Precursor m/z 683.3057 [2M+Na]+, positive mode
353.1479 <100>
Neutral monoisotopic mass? 330.1580. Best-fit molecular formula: C18H22N2O4. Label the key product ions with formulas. 353.1479 C18H22N2NaO4+. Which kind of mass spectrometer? Bruker timsTOF Pro 2. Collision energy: 20 eV. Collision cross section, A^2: 262.8.
